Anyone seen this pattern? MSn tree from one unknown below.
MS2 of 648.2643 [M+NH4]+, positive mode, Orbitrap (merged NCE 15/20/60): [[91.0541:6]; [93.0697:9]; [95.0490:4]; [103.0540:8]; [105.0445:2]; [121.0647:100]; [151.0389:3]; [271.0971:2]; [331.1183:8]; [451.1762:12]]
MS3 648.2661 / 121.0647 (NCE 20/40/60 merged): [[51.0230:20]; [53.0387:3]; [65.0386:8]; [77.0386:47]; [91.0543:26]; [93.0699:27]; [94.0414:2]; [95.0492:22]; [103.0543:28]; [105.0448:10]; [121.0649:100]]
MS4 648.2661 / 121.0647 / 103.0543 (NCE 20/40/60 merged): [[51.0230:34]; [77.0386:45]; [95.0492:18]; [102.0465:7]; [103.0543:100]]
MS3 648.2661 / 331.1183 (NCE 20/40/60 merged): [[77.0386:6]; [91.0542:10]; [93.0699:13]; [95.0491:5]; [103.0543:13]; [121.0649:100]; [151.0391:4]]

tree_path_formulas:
C32H42NO13+, minus C24H33NO12 gives C8H9O+, minus H2O gives C8H7+
C32H42NO13+, minus C14H23NO7 gives C18H19O6+
Formula: C32H38O13. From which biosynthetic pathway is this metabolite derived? Terpenoids > Monoterpenoids > Secoiridoid monoterpenoids. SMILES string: CC=C1C(OC2OC(CO)C(O)C(O)C2O)OC=C(C(=O)OCCc2ccc(O)cc2)C1CC(=O)OCCc1ccc(O)cc1. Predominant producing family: Oleaceae.
